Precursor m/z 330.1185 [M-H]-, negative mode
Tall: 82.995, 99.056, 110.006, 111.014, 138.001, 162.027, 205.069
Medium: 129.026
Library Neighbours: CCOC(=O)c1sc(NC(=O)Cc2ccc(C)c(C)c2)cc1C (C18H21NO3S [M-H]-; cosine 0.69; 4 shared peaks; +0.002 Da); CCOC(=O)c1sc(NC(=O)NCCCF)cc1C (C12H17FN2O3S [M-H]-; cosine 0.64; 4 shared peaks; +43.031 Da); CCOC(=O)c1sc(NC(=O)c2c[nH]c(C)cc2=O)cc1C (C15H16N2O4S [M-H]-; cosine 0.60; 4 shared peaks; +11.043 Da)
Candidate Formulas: C13H16F3N5O2 (+0.5 ppm), C8H22FN7O2S2 (-0.8 ppm), C15H20ClF2N3O (-1.6 ppm), C13H24F3NOS2 (+1.9 ppm), C12H20F3NO6 (+4.5 ppm); 26 CHNOPSFCl formulas within 5 ppm
Formula: C13H16F3N5O2
Groups: amide, piperazine, pyrimidine, trifluoromethyl
Smiles: CC(=O)NCC(=O)N1CCN(c2cc(C(F)(F)F)ncn2)CC1
Instrument: Orbitrap ID-X
Collision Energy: 60% (normalized)
